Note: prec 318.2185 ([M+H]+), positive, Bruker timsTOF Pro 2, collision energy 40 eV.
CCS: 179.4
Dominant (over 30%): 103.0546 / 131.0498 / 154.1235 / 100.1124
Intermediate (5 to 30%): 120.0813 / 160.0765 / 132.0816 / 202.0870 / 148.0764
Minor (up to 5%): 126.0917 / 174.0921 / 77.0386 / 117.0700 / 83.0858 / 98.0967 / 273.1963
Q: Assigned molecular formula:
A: C18H27N3O2
Q: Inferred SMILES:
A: CC1CCCN(C(=O)CCNC(=O)C(C)(N)c2ccccc2)C1
